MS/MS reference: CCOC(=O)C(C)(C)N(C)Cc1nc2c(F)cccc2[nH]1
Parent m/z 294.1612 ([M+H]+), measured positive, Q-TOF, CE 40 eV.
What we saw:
72.082 0.186 (C4H10N+)
84.082 0.077 (C5H10N+)
86.097 0.065 (C5H12N+)
87.045 0.063 (C4H7O2+)
87.081 0.075 (C5H11O+)
100.112 0.024 (C6H14N+)
130.086 0.028 (C6H12NO2+)
130.123 1.000 (C7H16NO+)
137.052 0.087 (C7H6FN2+)
146.118 0.038 (C7H16NO2+)
149.051 0.422 (C8H6FN2+)
158.118 0.347 (C8H16NO2+)
Ion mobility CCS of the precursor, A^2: 169.4
